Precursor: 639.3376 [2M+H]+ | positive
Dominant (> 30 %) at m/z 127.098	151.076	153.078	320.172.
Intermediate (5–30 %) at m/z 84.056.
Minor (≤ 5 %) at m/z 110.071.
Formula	C15H21N5O3
Precursor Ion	C30H43N10O6+
Fragments	320.172 C15H22N5O3+, 153.078 C6H9N4O+, 151.076 C9H11O2+, 127.098 C5H11N4+, 84.056 C3H6N3+
Groups	methoxy, urea, benzene ring
Smiles	COc1ccc(CNC(=O)NC(C)c2nncn2C)cc1OC
Instrument	Bruker timsTOF Pro 2
Collision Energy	40 eV
Ccs	236.5
